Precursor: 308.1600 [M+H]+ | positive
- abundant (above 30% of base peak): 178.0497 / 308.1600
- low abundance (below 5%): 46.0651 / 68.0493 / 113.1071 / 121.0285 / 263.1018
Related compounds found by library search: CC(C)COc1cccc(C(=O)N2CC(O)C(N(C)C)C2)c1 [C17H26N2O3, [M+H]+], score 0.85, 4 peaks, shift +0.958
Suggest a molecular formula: C15H21N3O4
Deduce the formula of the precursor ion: C15H22N3O4+
Label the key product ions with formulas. 178.0497 C9H8NO3+, 113.1071 C6H13N2+
Assigned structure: CN(C)C1CN(C(=O)c2ccc(OCC(N)=O)cc2)CC1O
Which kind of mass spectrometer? Orbitrap ID-X
Energy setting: NCE 15%
